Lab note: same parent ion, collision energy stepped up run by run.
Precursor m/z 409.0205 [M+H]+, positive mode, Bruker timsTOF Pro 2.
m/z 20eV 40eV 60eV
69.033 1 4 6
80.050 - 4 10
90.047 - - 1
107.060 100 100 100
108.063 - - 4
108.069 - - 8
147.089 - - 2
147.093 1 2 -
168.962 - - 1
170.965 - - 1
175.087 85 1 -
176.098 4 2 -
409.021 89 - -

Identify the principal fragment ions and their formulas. 175.087 C10H11N2O+, 107.060 C6H7N2+
Formula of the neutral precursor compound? C17H17BrN2O3S
Elucidated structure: c1cc(Br)cc(S(=O)(=O)Nc2ccc(NC(=O)C3CC3)cc2)c1C
